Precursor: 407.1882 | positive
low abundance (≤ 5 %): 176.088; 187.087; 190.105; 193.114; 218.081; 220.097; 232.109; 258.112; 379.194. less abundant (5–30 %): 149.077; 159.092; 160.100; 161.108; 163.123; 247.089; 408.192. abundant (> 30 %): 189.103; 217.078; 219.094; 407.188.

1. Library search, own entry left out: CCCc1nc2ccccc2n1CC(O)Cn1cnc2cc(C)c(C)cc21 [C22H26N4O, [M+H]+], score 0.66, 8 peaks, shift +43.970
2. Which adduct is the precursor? [M+H]+
3. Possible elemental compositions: C23H23FN4O2 (+1.0 ppm), C22H27FO6 (+4.3 ppm), C11H29F2N8O2PS (-7.5 ppm), C21H31N2O2PS (-8.5 ppm); 126 CHNOPSFCl formulas within 10 ppm
4. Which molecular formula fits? C23H23FN4O2
5. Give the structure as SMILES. Cc1ccc(F)cc1C1(c2noc(C(=O)N3CCN(c4ccccc4)CC3)n2)CC1
6. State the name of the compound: 1-{3-[1-(5-fluoro-2-methylphenyl)cyclopropyl]-1,2,4-oxadiazole-5-carbonyl}-4-phenylpiperazine
7. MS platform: Bruker timsTOF Pro 2
8. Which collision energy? 20 eV
9. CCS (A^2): 195.2
